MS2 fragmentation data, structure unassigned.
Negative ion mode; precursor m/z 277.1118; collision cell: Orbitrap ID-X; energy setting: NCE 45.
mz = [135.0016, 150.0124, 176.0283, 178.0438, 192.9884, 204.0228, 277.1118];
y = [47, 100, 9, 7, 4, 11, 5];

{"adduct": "[M-H]-", "formula": "C13H18N4OS", "smiles": "CC(Nc1ncnc2ccsc12)C(=O)NC(C)(C)C"}
